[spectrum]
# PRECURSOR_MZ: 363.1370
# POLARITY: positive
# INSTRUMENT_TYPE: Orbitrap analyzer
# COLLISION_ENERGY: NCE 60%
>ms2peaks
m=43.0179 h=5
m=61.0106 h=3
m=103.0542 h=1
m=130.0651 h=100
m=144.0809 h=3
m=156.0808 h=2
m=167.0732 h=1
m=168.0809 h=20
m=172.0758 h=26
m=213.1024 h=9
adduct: [M+H]+
formula: C18H22N2O4S
class: Carboxylic acids and derivatives / Amino acids, peptides, and analogues
smiles: COC(=O)C(CCSC)NC(=O)Cn1cc(C(C)=O)c2ccccc21
